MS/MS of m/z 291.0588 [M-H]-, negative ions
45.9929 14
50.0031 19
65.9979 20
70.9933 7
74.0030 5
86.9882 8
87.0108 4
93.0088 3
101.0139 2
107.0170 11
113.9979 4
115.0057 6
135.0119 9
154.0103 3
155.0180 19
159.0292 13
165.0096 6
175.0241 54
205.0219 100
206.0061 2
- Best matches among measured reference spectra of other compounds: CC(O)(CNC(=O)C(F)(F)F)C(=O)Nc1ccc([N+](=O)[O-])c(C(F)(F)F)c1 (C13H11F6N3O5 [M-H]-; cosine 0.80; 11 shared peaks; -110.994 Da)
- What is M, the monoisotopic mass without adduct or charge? 292.0671
- Which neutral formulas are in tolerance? C16H14ClFO2 (-1.9 ppm), C9H11ClF2N6O (+3.4 ppm), C11H11F3N2O4 (-3.5 ppm), C8H11F2N6O2P (+4.0 ppm), C11H17ClN2O3S (+4.2 ppm); 30 CHNOPSFCl formulas within 5 ppm
- Which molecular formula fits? C11H11F3N2O4
- Proposed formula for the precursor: C11H10F3N2O4-
- Label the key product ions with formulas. 65.9979 C3NO-; 50.0031 C3N-; 45.9929 NO2-
- Identify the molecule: Hydroxyflutamide
- Identify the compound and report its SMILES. c1([N+](=O)[O-])ccc(NC(=O)C(C)(C)O)cc1C(F)(F)F
- Which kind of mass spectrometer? Orbitrap ID-X
- Energy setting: NCE 60
